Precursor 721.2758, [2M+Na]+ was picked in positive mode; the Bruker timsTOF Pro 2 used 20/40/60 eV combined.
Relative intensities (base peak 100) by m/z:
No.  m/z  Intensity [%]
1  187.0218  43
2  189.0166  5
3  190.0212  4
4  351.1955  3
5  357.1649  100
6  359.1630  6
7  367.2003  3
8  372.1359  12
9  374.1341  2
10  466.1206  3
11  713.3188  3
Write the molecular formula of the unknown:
C20H19N3O3
